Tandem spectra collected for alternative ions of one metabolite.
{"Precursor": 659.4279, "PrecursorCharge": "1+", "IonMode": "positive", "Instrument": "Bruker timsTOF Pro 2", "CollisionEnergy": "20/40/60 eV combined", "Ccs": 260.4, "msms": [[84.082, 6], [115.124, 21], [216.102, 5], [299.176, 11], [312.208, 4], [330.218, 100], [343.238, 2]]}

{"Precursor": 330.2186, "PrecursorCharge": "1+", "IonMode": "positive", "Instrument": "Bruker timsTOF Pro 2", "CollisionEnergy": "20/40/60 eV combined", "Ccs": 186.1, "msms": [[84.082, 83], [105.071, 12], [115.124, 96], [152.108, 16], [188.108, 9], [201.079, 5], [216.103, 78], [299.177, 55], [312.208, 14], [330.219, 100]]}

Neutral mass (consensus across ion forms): 329.2103 from 659.4279 as [2M+H]+, 329.2113 from 330.2186 as [M+H]+
Which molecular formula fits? C19H27N3O2. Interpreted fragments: from the [2M+H]+ precursor, 330.218 C19H28N3O2+; 299.176 C18H23N2O2+; 216.102 C13H14NO2+; 115.124 C6H15N2+; 84.082 C5H10N+. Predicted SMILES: CNCC1CCCN1C(=O)C1CCN(c2ccc(C)c(C)c2)C1=O.
